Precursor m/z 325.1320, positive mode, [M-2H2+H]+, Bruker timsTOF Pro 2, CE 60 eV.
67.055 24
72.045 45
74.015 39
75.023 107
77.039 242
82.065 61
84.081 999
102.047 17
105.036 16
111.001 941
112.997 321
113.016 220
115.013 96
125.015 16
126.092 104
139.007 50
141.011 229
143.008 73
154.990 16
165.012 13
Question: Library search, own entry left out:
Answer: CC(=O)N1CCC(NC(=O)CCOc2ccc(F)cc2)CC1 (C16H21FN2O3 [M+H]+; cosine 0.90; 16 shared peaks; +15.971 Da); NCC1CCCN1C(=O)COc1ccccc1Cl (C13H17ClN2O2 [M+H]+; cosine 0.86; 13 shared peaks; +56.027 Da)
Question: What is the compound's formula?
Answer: C14H24N4O3S
Question: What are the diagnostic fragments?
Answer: 84.081 = tetrahydropyridinium (piperidine type)
Question: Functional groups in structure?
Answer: amide; sulfone; piperidine
Question: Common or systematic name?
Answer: 1-(2,6-dimethylpiperidin-1-yl)-2-[(4-ethyl-5-methyl-4H-1,2,4-triazol-3-yl)sulfonyl]ethan-1-one
Question: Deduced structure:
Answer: CCn1c(C)nnc1S(=O)(=O)CC(=O)N1C(C)CCCC1C
